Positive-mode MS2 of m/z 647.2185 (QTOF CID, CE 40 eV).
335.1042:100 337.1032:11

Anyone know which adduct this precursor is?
[2M+Na]+
Provide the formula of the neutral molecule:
C14H20N2O4S
